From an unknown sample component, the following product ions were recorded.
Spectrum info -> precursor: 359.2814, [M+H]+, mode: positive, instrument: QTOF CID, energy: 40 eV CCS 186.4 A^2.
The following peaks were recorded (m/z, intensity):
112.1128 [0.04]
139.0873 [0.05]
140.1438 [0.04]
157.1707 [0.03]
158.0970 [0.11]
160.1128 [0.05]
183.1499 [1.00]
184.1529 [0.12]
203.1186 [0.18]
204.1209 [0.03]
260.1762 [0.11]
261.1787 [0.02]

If [M+H]+ is correct, the neutral compound is 359.2814 - 1.0073 = 358.2741 Da.
Accurate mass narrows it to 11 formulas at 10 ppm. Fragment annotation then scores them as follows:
C18H35FN4O2 -0.8 ppm, 65%
C19H39N2O2P -2.2 ppm, 65%
C21H34N4O +2.4 ppm, 90%
Result: C21H34N4O explains the most MS/MS signal at +2.4 ppm, RDBE 7.
Main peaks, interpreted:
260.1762 C15H22N3O+, loss of C6H13N
203.1186 C12H15N2O+, loss of C9H20N2
183.1499 C10H19N2O+, loss of C11H16N2
160.1128 C11H14N+, loss of C10H21N3O
158.0970 C11H12N+, loss of C10H23N3O
140.1438 C9H18N+, loss of C12H17N3O
139.0873 C7H11N2O+, loss of C14H24N2
112.1128 C7H14N+, loss of C14H21N3O
Rough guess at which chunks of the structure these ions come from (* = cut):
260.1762 *CCCNC(=O)NCC1CCN(c2ccccc2)C1
203.1186 *C(=O)NCC1CCN(c2ccccc2)C1
183.1499 *C(=O)NCCCN1CCC(C)CC1
160.1128 *CC1CCN(c2ccccc2)C1
All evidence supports C21H34N4O with the connectivity CC1CCN(CCCNC(=O)NCC2CCN(c3ccccc3)C2)CC1.
